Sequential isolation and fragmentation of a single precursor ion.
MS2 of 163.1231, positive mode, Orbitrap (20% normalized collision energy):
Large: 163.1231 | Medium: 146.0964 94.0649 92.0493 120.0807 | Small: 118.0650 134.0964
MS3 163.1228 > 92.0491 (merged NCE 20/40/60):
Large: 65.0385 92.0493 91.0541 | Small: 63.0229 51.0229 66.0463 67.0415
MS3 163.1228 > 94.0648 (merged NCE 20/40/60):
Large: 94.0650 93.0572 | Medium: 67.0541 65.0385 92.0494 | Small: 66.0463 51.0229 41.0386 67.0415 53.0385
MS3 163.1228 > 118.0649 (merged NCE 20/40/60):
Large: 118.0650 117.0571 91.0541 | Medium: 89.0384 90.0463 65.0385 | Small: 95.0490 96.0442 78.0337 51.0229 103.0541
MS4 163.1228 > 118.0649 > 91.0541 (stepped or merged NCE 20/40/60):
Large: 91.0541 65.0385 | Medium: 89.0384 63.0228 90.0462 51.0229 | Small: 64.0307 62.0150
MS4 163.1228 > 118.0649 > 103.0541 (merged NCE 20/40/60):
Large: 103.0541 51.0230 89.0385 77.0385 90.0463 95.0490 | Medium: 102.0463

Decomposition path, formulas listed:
C10H15N2+ -(C4H9N)-> C6H6N+
C10H15N2+ -(C4H7N)-> C6H8N+
C10H15N2+ -(C2H7N)-> C8H8N+ -(CHN)-> C7H7+
C10H15N2+ -(C2H7N)-> C8H8N+ -(HN)-> C8H7+
1. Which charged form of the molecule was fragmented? [M+H]+
2. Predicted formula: C10H14N2
3. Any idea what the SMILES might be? c1cncc(C2CCCCN2)c1
4. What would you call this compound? 3-(piperidin-2-yl)pyridine
